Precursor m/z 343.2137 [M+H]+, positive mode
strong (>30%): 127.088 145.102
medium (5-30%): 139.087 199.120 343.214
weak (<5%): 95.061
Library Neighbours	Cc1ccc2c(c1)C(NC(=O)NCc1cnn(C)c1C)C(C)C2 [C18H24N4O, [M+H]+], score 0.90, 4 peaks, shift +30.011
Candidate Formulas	C19H26N4O2 (+2.5 ppm), C9H27FN10OS (-2.9 ppm), C14H27ClN8 (+5.0 ppm), C14H26F4N4O (+6.3 ppm), C14H24F2N8 (-8.1 ppm); 33 CHNOPSFCl formulas within 10 ppm
Formula	C19H26N4O2
Precursor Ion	C19H27N4O2+
Fragments	145.102 C11H13+; 139.087 C7H11N2O+; 127.088 C6H11N2O+
Smiles	COCCn1cc(CNC(=O)NC2c3cc(C)ccc3CC2C)cn1
Instrument	Bruker timsTOF Pro 2
Collision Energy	20 eV
Ccs	193.8
